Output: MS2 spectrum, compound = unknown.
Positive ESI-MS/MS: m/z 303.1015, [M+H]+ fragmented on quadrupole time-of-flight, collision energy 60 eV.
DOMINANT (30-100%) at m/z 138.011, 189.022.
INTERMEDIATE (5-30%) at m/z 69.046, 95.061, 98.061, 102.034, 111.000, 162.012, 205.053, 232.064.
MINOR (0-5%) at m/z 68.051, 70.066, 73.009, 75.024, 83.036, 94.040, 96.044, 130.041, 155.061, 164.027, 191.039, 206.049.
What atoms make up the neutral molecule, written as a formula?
C15H15ClN4O
Canonical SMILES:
CN1CCC(Nc2ccnc(-c3cccc(Cl)c3)n2)C1=O
